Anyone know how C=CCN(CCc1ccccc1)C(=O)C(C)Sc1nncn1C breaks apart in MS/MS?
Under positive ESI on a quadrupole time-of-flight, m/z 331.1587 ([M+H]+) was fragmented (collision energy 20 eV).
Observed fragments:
peak_mz,Rel. Int.
331.1593,9
216.1389,6
188.1443,4
172.0355,5
170.0390,100
142.0442,4
105.0704,4
Ion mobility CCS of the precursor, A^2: 175.3
